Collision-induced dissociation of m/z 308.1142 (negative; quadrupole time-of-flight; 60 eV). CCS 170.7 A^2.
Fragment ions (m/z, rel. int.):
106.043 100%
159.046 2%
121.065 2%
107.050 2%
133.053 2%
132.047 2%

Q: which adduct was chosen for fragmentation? [M-H]-
Neutral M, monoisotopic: 309.1212
Elemental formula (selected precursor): C15H18NO6-
For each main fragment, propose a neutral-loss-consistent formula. 106.043 C7H6O-
Interpret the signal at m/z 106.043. C7H6O-
The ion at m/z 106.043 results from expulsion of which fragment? C8H12NO5
What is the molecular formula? C15H19NO6
Unsaturation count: 7
Present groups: carboxylic acid, amide, methoxy, benzene ring
SMILES: COc1cccc(CC(NC(=O)C2COCCO2)C(=O)O)c1
